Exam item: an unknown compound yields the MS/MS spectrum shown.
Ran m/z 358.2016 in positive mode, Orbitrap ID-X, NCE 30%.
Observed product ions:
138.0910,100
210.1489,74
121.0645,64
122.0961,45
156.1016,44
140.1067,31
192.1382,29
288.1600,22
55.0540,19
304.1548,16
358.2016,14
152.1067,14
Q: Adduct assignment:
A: [M]+
Q: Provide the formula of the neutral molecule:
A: C21H28NO4+
Q: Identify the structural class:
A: Organic acids and derivatives > Hydroxy acids and derivatives > Beta hydroxy acids and derivatives
Q: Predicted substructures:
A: ester; alcohol; quaternary ammonium; benzene ring; piperidine; morpholine; pyrrolidine
Q: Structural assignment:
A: C[N+]1(CC2CC2)C2CC(OC(=O)C(CO)c3ccccc3)CC1C1OC12
Q: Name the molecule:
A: cimetropium
